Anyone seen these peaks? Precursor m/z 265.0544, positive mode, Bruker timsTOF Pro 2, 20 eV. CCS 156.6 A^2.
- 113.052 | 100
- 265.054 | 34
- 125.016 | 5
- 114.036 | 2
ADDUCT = [M+H]+
FORMULA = C13H10ClFN2O
PRECURSOR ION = C13H11ClFN2O+
SMILES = O=C(Cc1ccccc1Cl)Nc1ccncc1F
